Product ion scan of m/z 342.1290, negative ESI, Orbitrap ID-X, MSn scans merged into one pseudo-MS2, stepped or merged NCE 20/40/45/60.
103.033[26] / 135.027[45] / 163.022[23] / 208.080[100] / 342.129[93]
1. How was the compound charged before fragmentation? [M-H]-
2. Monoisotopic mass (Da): 343.1354
3. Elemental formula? C18H21N3O2S
4. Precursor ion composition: C18H20N3O2S-
5. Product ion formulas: 208.080 C11H14NOS-, 163.022 C9H7OS-, 135.027 C8H7S-
6. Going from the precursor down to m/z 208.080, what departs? C7H6N2O
7. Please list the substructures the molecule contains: amide; pyridine; thiophene
8. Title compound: N2,N2-DIMETHYL-N5-[(PYRIDIN-4-YL)METHYL]-4,5,6,7-TETRAHYDRO-1-BENZOTHIOPHENE-2,5-DICARBOXAMIDE
9. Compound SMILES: CN(C)C(=O)c1cc2c(s1)CCC(C(=O)NCc1ccncc1)C2
